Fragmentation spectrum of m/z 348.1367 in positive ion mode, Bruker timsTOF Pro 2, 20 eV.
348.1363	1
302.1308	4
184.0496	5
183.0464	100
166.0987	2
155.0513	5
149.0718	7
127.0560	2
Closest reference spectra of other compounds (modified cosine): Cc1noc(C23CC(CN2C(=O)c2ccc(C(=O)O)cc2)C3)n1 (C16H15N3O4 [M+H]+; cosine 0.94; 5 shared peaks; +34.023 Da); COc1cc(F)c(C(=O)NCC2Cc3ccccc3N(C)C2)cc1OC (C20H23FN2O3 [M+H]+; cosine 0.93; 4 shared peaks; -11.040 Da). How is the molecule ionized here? [M+H]+. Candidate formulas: C15H23FNO5P (-1.0 ppm), C17H18FN3O4 (+3.7 ppm), C12H24F2NO6P (-4.3 ppm), C17H19ClFN5 (-5.4 ppm); 74 CHNOPSFCl formulas within 10 ppm. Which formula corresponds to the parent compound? C17H18FN3O4. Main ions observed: 302.1308 C16H17FN3O2+, 183.0464 C9H8FO3+, 155.0513 C8H8FO2+. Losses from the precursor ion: CH2O2 (formic acid (or H2O + CO)) to 302.1308. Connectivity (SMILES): COc1ccc(C(NC(=O)c2n[nH]c3c2CCCC3)C(=O)O)cc1F.
